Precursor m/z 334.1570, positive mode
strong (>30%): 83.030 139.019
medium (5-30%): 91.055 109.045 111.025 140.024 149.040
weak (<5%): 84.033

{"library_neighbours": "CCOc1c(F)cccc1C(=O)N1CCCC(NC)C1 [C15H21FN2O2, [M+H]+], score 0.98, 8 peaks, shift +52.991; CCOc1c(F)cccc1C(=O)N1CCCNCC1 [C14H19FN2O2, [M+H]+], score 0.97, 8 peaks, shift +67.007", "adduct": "[M+H]+", "formula": "C17H20FN3O3", "fragments": "149.040 C9H6FO+, 139.019 C7H4FO2+, 111.025 C6H4FO+, 109.045 C7H6F+, 83.030 C5H4F+", "smiles": "CCOc1c(F)cccc1C(=O)Nc1cc(C2CCOCC2)[nH]n1", "instrument": "Bruker timsTOF Pro 2", "collision_energy": "60 eV", "ccs": "173.7"}
